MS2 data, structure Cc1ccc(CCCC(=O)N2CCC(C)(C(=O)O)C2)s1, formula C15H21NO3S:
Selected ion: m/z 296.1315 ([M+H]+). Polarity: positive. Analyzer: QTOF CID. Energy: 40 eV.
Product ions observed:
mass/charge = 84.081 97.011 105.070 111.027 112.076 125.043 130.087 134.019 139.058 149.043 167.053 198.113
RA = 51 9 9 100 28 35 19 7 39 35 59 20
annotation = [C5H10N+] [C5H5S+] - [C6H7S+] [C6H10NO+] [C7H9S+] [C6H12NO2+] [C8H6S+] [C8H11S+] [C9H9S+] [C9H11OS+] [C10H16NO3+]
